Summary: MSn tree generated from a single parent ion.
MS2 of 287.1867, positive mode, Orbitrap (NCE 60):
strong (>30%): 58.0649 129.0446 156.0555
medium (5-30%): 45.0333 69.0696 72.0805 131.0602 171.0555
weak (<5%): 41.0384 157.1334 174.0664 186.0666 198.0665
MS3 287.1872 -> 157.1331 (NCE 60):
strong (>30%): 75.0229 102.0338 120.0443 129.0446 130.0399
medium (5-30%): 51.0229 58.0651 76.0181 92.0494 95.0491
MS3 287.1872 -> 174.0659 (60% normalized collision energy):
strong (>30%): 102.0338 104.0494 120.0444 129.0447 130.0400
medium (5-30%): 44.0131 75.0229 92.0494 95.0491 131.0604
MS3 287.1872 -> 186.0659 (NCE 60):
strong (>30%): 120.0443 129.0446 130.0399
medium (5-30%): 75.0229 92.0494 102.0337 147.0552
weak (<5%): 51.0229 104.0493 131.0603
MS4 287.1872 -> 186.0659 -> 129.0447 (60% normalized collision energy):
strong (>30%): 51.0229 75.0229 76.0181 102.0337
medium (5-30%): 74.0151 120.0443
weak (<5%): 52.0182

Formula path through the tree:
C16H23N4O+ -(C8H6N2)-> C8H17N2O+
C16H23N4O+ -(C7H15N)-> C9H8N3O+
C16H23N4O+ -(C6H15N)-> C10H8N3O+ -(C2H3NO)-> C8H5N2+
ADDUCT	[M+H]+
FORMULA	C16H22N4O
NAME	N-[1-(dimethylamino)-3-methylbutan-2-yl]phthalazine-1-carboxamide
SMILES	CC(C)C(CN(C)C)NC(=O)c1nncc2ccccc12
